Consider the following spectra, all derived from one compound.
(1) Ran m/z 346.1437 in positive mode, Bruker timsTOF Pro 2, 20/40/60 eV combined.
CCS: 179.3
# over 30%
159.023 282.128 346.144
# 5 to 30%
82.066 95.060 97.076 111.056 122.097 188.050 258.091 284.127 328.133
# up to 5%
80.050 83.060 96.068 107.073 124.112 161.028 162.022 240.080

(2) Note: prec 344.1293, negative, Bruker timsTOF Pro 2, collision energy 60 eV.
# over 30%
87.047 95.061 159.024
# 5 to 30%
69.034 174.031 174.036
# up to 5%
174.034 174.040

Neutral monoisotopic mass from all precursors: 345.1364 from 346.1437 as [M+H]+; 345.1366 from 344.1293 as [M-H]-.
Formula	C14H23N3O5S
Fragments	from the [M-H]- precursor, 95.061 C5H7N2-; 87.047 C4H7O2-; 69.034 C4H5O-
Smiles	Cc1cnn(C)c1S(=O)(=O)N1CCC(O)(C(C)(C)C(=O)O)CC1
